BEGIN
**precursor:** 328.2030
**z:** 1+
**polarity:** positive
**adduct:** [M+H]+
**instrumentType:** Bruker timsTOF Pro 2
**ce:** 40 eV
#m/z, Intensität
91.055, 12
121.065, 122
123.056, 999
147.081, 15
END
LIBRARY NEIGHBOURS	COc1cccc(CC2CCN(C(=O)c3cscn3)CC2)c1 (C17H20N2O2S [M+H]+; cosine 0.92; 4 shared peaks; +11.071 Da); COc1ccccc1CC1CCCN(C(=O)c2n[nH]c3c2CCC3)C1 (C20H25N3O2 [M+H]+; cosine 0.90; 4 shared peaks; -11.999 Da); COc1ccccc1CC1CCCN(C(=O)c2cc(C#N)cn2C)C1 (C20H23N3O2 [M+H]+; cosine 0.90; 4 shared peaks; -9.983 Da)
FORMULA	C19H25N3O2
GROUPS	amide; methoxy; benzene ring; pyrazole
SMILES	COc1ccc(C2CCCCCN2C(=O)c2cnn(C)c2C)cc1
NAME	1-(1,5-dimethyl-1H-pyrazole-4-carbonyl)-2-(4-methoxyphenyl)azepane
